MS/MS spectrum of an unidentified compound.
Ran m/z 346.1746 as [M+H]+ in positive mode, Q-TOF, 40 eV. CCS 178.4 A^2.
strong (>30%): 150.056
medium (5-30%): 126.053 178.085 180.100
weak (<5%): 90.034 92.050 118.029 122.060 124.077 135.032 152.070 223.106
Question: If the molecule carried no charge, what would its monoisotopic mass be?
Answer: 345.1664
Question: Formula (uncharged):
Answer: C16H22F3N3O2
Question: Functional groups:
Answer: amide, methoxy, tertiary amine, pyridine, piperidine, trifluoromethyl
Question: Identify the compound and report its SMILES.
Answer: COc1ccc(CC(=O)NCC2CCCN(CC(F)(F)F)C2)nc1
Question: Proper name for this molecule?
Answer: 2-(5-methoxypyridin-2-yl)-N-{[1-(2,2,2-trifluoroethyl)piperidin-3-yl]methyl}acetamide
